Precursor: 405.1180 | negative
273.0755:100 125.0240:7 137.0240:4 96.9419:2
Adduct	[M-H]-
Candidate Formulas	C16H26F4O3S2 (-1.7 ppm), C21H21ClF2N2O2 (-1.7 ppm), C20H22O9 (-2.7 ppm), C16H24ClF5N2S (-4.0 ppm); 90 CHNOPSFCl formulas within 5 ppm
Formula	C20H22O9
Fragments	273.0755 C15H13O5-, 137.0240 C7H5O3-, 125.0240 C6H5O3-
Class	Flavonoids / Flavonoid glycosides
Smiles	OCC1OC(Oc2cc(O)c3c(c2)OC(c2ccc(O)cc2)C(O)C3)C(O)C1O
Name	3,5-Dihydroxy-2-(4-hydroxyphenyl)-3,4-dihydro-2H-chromen-7-yl pentofuranoside
Instrument	Orbitrap ID-X
Collision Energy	20% (normalized)
